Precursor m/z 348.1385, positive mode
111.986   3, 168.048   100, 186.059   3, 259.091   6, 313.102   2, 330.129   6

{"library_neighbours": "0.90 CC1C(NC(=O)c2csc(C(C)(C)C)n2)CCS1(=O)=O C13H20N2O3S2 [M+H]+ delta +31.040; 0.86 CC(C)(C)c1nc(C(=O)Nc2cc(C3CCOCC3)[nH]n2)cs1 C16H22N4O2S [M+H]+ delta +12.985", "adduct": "[M+H]+", "formula": "C17H21N3O3S", "fragments": "330.129 C17H20N3O2S+, 259.091 C14H15N2OS+, 168.048 C8H10NOS+", "neutral_losses": "H2O (water) to 330.129", "groups": "amide, benzene ring, thiazole", "smiles": "CC(C)(C)c1nc(C(=O)Nc2ccc(OCCC(N)=O)cc2)cs1", "instrument": "Bruker timsTOF Pro 2", "collision_energy": "40 eV", "ccs": "181.6"}
